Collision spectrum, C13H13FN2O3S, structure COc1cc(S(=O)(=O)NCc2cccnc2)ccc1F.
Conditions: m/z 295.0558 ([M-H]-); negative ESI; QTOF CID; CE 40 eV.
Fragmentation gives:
Mass	norm. int.
64.9705	29
105.0342	4
110.0174	45
111.0251	28
125.0410	47
126.0122	35
138.0352	13
169.0075	4
173.9791	13
189.0003	5
189.0047	4
215.0629	100
Collision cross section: 165.7
